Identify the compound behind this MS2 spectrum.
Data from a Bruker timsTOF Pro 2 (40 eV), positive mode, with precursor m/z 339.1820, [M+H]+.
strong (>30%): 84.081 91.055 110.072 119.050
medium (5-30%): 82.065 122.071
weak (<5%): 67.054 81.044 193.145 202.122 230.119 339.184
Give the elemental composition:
C19H22N4O2
Molecule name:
N-[1-(2,3-dihydro-1-benzofuran-2-carbonyl)piperidin-4-yl]-N-methylpyridazin-3-amine
Structure, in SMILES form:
CN(c1cccnn1)C1CCN(C(=O)C2Cc3ccccc3O2)CC1
